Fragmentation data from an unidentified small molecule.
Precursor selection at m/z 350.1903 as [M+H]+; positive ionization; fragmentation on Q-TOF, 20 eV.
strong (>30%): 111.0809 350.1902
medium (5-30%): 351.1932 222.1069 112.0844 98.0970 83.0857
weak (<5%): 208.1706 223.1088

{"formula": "C18H27N3O2S", "name": "3-methyl-N-[(3S)-1-[1-(propan-2-yl)cyclopropanecarbonyl]azepan-3-yl]-1,2-thiazole-4-carboxamide", "smiles": "O=C(N1CCCCC(NC(=O)c2csnc2C)C1)C1(C(C)C)CC1"}
